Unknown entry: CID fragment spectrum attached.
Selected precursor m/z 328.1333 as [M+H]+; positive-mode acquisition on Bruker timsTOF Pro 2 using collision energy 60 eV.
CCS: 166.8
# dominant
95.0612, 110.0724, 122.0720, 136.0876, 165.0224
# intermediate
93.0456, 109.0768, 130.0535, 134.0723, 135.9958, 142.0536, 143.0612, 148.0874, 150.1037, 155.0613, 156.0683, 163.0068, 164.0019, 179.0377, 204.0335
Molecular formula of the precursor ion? C17H19ClN5+. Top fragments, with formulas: 165.0224 C8H6ClN2+, 136.0876 C7H10N3+, 122.0720 C6H8N3+, 110.0724 C5H8N3+, 95.0612 C5H7N2+. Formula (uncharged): C17H18ClN5. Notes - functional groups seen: aniline nitrogen, nitrile, benzene ring, aryl chloride. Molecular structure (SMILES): Cc1ccc(N2CCCN(c3ccc(C#N)c(Cl)c3)CC2)nn1.
